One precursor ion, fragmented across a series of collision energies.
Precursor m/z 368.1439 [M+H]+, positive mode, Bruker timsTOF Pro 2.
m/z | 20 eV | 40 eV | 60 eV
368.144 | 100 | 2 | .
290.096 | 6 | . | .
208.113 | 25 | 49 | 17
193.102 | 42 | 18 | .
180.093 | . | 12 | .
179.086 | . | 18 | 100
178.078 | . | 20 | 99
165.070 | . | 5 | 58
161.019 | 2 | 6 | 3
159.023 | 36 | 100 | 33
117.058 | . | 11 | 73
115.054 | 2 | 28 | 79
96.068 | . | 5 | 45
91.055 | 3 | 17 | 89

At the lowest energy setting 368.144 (C20H22N3O2S+) is the base peak; at the highest, 179.086 (C14H11+) is.
Provide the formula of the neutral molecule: C20H21N3O2S. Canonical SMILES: c12ccccc1C(c1ccccc1)CN(S(=O)(=O)c1cn(C)nc1C)C2.
